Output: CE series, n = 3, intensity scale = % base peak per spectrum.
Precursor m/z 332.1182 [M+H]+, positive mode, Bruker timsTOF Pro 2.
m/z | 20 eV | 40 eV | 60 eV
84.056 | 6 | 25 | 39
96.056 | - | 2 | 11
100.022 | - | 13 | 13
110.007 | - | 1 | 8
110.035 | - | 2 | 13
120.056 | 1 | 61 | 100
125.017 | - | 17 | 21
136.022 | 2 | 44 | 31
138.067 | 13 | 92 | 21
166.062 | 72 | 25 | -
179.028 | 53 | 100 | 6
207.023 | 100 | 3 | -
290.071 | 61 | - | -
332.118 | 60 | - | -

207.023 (C9H7N2O2S+) dominates at low energy and 120.056 (C6H6N3+) at high energy.
{"fragments": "290.071 C12H12N5O2S+, 207.023 C9H7N2O2S+, 179.028 C8H7N2OS+, 138.067 C6H8N3O+, 125.017 C5H5N2S+, 120.056 C6H6N3+, 110.035 C4H4N3O+, 96.056 C4H6N3+", "formula": "C15H17N5O2S", "smiles": "CC(C)n1nccc1NC(=O)CCc1nc(-c2ccsc2)no1"}
